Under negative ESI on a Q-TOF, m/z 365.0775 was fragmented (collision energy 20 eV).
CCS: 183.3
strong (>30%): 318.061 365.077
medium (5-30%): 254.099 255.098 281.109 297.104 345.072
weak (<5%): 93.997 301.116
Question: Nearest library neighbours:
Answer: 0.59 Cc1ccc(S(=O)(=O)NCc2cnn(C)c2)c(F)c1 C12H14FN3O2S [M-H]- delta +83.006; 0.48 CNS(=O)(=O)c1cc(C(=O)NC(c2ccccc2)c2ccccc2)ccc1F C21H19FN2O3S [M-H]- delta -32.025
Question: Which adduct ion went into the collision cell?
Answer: [M-H]-
Question: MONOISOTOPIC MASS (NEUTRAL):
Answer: 366.0850
Question: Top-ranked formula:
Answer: C17H16F2N2O3S
Question: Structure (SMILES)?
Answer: CNS(=O)(=O)c1cc(C(=O)N2CCCc3cc(F)ccc32)ccc1F
